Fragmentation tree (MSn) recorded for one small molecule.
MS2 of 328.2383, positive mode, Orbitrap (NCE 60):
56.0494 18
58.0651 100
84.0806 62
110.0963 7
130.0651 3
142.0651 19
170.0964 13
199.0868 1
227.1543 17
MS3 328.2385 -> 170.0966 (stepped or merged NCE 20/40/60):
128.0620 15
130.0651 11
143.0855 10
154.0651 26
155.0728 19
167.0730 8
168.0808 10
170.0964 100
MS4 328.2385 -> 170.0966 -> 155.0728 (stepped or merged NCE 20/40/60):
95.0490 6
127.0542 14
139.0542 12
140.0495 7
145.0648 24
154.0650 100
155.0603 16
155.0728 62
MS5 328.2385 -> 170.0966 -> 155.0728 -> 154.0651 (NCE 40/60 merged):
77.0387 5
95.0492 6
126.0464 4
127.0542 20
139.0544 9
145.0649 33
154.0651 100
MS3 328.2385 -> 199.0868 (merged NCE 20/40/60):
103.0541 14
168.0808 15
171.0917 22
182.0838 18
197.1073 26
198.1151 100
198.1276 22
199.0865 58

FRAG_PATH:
C20H30N3O+ -(C8H18N2O)-> C12H12N+ -(CH3)-> C11H9N+ -(H)-> C11H8N+
Q: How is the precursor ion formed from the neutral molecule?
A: [M+H]+
Q: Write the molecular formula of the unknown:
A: C20H29N3O
Q: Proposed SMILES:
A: CCC(C)NC(=O)C(C)N1CCC(c2c[nH]c3ccccc23)CC1
